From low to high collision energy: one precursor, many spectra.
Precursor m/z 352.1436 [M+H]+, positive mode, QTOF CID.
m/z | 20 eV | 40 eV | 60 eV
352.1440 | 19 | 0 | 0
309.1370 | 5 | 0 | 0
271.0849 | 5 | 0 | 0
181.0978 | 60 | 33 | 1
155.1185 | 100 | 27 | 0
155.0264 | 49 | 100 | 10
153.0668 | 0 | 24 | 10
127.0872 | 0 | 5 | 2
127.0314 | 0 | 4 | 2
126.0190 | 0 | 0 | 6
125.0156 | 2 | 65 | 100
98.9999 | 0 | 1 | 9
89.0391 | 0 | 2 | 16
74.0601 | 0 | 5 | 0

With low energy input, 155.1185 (C8H15N2O+) is the prominent product ion; with high energy input, 125.0156 (C7H6Cl+) is.
- Product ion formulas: 181.0978 C9H13N2O2+, 155.1185 C8H15N2O+, 155.0264 C8H8ClO+, 153.0668 C7H9N2O2+, 125.0156 C7H6Cl+, 89.0391 C7H5+
- Molecular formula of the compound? C17H22ClN3O3
- Which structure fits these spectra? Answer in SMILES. COc1cc(Cl)ccc1CNC(=O)N1CC(NC(=O)C2CCC2)C1
- Which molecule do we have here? N-[(4-chloro-2-methoxyphenyl)methyl]-3-cyclobutaneamidoazetidine-1-carboxamide
